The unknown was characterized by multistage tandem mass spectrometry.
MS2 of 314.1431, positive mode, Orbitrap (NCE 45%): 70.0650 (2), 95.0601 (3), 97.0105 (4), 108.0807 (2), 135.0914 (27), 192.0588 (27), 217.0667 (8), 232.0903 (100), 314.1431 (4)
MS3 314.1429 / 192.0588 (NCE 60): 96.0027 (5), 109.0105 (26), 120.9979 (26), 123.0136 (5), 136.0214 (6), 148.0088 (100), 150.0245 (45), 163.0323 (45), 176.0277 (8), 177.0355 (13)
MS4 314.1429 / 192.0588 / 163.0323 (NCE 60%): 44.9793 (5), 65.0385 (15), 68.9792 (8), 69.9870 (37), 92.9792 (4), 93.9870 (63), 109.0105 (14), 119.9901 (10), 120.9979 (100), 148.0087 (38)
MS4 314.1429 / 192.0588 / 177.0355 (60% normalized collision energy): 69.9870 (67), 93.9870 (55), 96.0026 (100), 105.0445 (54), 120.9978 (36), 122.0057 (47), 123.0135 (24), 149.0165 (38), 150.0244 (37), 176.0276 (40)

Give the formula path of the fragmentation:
C16H20N5S+, minus C7H10N2 gives C9H10N3S+, minus CH3N gives C8H7N2S+
C16H20N5S+, minus C7H10N2 gives C9H10N3S+, minus CH3 gives C8H7N3S+
ADDUCT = [M+H]+
FORMULA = C16H19N5S
NAME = 1-[(1-{6-ethylthieno[2,3-d]pyrimidin-4-yl}azetidin-3-yl)methyl]-4-methyl-1H-pyrazole
SMILES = CCc1cc2c(N3CC(Cn4cc(C)cn4)C3)ncnc2s1
